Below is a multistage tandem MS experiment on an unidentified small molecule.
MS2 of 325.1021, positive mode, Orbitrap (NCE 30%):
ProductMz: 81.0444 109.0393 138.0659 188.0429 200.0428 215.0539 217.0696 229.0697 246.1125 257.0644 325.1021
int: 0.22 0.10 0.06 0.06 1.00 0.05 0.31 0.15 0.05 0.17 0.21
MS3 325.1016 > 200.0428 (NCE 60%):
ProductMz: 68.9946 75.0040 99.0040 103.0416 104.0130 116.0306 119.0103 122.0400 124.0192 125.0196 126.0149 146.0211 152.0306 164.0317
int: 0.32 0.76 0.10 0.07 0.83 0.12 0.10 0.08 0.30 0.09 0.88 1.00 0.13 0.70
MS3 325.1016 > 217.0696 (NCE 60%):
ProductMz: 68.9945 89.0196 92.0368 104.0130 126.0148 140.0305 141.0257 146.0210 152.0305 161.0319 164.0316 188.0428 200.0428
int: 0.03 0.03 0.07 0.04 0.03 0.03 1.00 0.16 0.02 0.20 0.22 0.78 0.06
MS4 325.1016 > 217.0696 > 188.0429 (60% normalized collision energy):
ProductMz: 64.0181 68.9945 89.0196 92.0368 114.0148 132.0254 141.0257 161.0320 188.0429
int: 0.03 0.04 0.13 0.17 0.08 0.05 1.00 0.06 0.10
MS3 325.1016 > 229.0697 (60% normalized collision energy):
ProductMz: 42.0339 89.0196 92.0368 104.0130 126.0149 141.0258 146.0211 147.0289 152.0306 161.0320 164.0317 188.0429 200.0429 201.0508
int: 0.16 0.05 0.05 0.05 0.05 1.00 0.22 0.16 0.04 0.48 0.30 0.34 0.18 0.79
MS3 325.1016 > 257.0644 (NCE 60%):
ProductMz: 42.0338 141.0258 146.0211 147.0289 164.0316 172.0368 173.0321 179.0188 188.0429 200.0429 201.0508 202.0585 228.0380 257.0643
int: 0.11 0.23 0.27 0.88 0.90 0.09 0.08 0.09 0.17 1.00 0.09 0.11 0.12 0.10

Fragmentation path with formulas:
C13H12F3N6O+ -(C5H7N3O)-> C8H5F3N3+
C13H12F3N6O+ -(C5H4N2O)-> C8H8F3N4+ -(CH3N)-> C7H5F3N3+
C13H12F3N6O+ -(C4H4N2O)-> C9H8F3N4+
C13H12F3N6O+ -(C3H4N2)-> C10H8F3N4O+
adduct	[M+H]+
formula	C13H11F3N6O
smiles	O=C(Cn1ccnc1)NCc1nnc2cc(C(F)(F)F)ccn12
